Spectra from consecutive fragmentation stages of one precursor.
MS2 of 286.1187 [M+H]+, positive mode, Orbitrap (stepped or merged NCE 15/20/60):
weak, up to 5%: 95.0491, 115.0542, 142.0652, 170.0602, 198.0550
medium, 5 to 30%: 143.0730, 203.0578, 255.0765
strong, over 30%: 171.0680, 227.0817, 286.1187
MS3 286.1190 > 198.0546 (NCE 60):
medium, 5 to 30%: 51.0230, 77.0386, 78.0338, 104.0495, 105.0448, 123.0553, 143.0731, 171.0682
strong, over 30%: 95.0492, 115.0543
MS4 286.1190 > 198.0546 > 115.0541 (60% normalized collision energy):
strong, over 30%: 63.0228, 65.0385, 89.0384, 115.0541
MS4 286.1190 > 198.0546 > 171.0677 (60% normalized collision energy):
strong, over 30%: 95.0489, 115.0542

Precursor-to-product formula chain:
C15H16N3O3+ -(C3H8N2O)-> C12H8NO2+
Q: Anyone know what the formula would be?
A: C15H15N3O3
Q: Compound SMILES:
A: CNC(=O)CNC(=O)c1ccnc(Oc2ccccc2)c1
